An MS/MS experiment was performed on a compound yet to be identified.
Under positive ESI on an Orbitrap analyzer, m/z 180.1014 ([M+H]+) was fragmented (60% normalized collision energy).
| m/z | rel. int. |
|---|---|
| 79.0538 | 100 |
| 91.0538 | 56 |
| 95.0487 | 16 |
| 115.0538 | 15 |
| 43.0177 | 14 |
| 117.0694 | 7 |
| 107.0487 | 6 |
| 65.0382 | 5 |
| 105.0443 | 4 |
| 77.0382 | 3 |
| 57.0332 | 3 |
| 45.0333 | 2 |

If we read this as [M+H]+, the neutral should be 180.1014 - 1.0073 = 179.0941 Da.
Even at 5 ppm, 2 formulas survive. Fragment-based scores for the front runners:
C5H14ClN5 +2.0 ppm, 3%
C10H13NO2 -2.8 ppm, 92%
m/z 79.0538: C6H7+ (C10H13NO2); unassigned (C5H14ClN5).
The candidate C10H13NO2 wins on explained fragment intensity; error -2.8 ppm, RDBE 5.
Fragment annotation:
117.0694 C9H9+, loss of CH5NO2
115.0538 C9H7+, loss of CH7NO2
107.0487 C7H7O+, loss of C3H7NO
91.0538 C7H7+, loss of C3H7NO2
79.0538 C6H7+, loss of C4H7NO2
77.0382 C6H5+, loss of C4H9NO2; phenyl
The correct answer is 2-amino-2-phenylbutanoic acid, C10H13NO2, SMILES c1ccc(C(N)(CC)C(=O)O)cc1.
